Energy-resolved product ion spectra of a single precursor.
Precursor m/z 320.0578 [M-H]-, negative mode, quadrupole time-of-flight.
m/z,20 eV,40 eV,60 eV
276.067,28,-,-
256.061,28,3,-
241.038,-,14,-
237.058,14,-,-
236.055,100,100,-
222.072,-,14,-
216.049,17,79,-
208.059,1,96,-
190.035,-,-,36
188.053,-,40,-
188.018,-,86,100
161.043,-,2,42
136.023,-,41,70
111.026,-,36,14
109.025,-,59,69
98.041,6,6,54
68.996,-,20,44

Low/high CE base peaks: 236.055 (C12H11FNOS-) / 188.018 (C10H6NOS-).
{"fragments": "276.067 C12H13F3NOS-, 256.061 C12H12F2NOS-, 236.055 C12H11FNOS-, 216.049 C12H10NOS-, 188.053 C11H10NS-, 188.018 C10H6NOS-, 109.025 C4H4F3-, 68.996 CF3-", "formula": "C13H14F3NO3S", "smiles": "Cc1scc(C(=O)N2CCC(C(=O)O)(C(F)(F)F)C2)c1C"}
